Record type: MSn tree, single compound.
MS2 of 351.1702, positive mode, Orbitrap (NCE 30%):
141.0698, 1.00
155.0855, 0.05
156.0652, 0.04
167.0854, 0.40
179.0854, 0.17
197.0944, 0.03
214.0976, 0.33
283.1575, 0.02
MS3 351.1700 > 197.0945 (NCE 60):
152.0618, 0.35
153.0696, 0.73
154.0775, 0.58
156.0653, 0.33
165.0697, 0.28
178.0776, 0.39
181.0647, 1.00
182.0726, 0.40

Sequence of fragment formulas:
C21H23N2O3+ -(C7H10N2O2)-> C14H13O+
Adduct	[M+H]+
Formula	C21H22N2O3
Smiles	CC(C)c1cc(C(=O)N2CC(OCc3cccc4ccccc34)C2)no1
